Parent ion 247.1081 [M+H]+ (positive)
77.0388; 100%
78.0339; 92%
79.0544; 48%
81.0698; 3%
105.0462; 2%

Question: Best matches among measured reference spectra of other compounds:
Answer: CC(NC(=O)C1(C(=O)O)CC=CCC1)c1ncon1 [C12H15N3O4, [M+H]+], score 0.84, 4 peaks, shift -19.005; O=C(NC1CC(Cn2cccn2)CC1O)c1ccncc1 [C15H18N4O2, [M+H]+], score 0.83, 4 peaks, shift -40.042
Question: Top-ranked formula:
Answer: C13H14N2O3
Question: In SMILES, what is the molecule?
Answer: C1(C(=O)O)CC(NC(=O)c2ccccn2)C2CC12
Question: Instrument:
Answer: Bruker timsTOF Pro 2
Question: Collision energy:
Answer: 60 eV
Question: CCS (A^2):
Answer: 153.4
